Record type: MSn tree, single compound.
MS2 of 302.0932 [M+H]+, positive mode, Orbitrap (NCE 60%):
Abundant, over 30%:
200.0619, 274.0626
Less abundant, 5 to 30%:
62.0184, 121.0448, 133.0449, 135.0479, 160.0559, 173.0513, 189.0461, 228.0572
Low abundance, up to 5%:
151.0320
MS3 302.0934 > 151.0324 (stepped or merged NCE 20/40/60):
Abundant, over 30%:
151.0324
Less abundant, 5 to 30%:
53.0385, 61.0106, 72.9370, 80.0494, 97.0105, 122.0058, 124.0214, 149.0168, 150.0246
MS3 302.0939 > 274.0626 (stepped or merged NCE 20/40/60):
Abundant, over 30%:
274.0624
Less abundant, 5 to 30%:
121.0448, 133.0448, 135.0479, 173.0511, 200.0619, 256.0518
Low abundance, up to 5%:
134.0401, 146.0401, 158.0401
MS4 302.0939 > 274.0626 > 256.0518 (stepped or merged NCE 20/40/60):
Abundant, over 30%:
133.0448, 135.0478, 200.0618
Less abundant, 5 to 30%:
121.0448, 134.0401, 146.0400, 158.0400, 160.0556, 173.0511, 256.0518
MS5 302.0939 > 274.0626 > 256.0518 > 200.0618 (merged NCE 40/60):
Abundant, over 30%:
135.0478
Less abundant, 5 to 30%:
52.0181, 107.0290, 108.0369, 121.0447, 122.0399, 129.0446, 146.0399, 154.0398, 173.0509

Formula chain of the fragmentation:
C15H13FN3O3+ -(C2H4)-> C13H9FN3O3+ -(H2O)-> C13H7FN3O2+ -(C2O2)-> C11H7FN3+
1. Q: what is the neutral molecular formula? C15H12FN3O3
2. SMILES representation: CCOC(=O)c1cn2cc(-c3ccc(F)cc3)[nH]c(=O)c2n1
